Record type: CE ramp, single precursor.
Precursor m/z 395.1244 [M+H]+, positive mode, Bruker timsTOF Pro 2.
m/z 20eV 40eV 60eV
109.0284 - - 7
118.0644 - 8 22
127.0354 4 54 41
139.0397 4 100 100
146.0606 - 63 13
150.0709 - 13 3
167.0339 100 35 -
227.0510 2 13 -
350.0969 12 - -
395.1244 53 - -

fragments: 150.0709 C9H9FN+; 146.0606 C9H8NO+; 127.0354 C7H5F2+; 118.0644 C8H8N+
formula: C19H20F2N2O3S
smiles: CC(C)C(NS(=O)(=O)c1ccc2c(c1)C(=O)NCC2)c1ccc(F)cc1F
name: N-[1-(2,4-difluorophenyl)-2-methylpropyl]-1-oxo-1,2,3,4-tetrahydroisoquinoline-7-sulfonamide
